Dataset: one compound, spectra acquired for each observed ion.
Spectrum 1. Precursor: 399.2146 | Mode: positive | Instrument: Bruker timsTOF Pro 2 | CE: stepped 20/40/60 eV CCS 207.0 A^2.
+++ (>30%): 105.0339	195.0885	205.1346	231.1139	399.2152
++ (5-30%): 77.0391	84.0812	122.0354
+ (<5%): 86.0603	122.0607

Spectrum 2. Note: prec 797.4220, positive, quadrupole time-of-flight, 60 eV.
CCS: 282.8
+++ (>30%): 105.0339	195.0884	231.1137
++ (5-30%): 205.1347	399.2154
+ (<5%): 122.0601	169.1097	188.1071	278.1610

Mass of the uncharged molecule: 398.2073 from 399.2146 as [M+H]+; 398.2074 from 797.4220 as [2M+H]+.
- Provide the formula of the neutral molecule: C20H26N6O3
- What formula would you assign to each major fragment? from the [2M+H]+ precursor, 231.1137 C13H15N2O2+; 205.1347 C12H17N2O+; 195.0884 C8H11N4O2+; 105.0339 C7H5O+
- Structure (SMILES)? CN(C)C(=O)Cn1cc(NC(=O)N2CCC(NC(=O)c3ccccc3)CC2)cn1
